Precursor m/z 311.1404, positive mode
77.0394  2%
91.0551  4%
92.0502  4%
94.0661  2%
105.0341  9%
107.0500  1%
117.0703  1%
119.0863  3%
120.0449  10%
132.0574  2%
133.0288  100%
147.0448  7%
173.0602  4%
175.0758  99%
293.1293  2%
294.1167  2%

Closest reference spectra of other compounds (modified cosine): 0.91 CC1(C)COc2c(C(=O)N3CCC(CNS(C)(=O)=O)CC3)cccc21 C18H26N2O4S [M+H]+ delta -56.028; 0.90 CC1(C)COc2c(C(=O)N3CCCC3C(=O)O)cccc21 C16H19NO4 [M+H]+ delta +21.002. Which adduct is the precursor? [M+H]+. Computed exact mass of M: 310.1317. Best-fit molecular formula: C18H18N2O3. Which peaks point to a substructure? 105.0341 = benzoyl; 91.0551 = benzyl/tropylium; 77.0394 = phenyl. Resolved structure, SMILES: CC1Oc2c(C(=O)Nc3cccc(C(N)=O)c3)cccc2C1C. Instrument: Bruker timsTOF Pro 2. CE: 40 eV.
